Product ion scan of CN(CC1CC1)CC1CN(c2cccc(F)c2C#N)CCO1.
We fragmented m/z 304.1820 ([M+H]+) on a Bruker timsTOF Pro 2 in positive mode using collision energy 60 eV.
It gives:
|ProductMz|abundance (%)|Ion|
|:---|:---|:---|
|109.0450|46|C7H6F+|
|115.0545|32||
|122.0402|46|C7H5FN+|
|135.0481|26|C8H6FN+|
|147.0378|49||
|148.0561|51|C9H7FN+|
|149.0517|100|C8H6FN2+|
|163.0683|39|C9H8FN2+|
